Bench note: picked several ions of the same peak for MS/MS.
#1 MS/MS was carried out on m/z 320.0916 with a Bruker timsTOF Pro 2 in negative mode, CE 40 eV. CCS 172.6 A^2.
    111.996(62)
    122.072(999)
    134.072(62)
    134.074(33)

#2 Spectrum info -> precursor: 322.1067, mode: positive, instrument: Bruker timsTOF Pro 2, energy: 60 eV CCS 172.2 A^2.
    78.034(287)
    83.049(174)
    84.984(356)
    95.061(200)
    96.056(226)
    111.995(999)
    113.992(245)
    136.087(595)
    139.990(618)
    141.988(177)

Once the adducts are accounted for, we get 321.0989 from 320.0916 as [M-H]-; 321.0994 from 322.1067 as [M+H]+.
formula: C14H16ClN5O2
fragments: from the [M-H]- precursor, 134.072 C7H8N3-; 122.072 C6H8N3-; 111.996 C5H3ClN-
name: 3-chloro-N-{[(2S,3S)-2-(5-methyl-4H-1,2,4-triazol-3-yl)oxolan-3-yl]methyl}pyridine-4-carboxamide
smiles: C(=O)(NCC1CCOC1c1nnc(C)[nH]1)c1ccncc1Cl
